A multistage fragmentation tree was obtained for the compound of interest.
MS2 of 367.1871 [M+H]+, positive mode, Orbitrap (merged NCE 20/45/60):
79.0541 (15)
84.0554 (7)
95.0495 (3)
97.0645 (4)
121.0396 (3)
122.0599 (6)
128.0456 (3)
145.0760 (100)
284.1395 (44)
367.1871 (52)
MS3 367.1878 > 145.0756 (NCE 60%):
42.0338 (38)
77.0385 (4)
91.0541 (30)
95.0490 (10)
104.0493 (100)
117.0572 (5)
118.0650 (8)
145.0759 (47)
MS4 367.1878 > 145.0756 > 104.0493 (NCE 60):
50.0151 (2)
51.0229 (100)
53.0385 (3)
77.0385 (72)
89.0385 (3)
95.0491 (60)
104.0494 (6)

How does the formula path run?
C19H23N6O2+ -(C10H14N4O2)-> C9H9N2+ -(C2H3N)-> C7H6N+
Q: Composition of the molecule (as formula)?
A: C19H22N6O2
Q: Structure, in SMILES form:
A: Cn1ncnc1C(=O)NC1CC(Cn2ccnc2-c2ccccc2)CC1O
